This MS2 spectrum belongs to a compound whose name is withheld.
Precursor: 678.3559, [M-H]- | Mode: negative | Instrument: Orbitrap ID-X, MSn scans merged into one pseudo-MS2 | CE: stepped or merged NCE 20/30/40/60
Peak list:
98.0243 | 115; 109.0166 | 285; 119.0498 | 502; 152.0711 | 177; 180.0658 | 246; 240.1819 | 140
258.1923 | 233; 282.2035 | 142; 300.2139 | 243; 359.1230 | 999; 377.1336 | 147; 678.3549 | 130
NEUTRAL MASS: 679.3653
PRECURSOR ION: C30H48N9O9-
FRAGMENTS: 300.2139 C12H26N7O2-, 180.0658 C9H10NO3-, 119.0498 C8H7O-
FORMULA: C30H49N9O9
SMILES: CC(C)C(NC(=O)C(CC(=O)O)NC(=O)C(CCCCN)NC(=O)C(N)CCCN=C(N)N)C(=O)NC(Cc1ccc(O)cc1)C(=O)O
NAME: Thymopentin
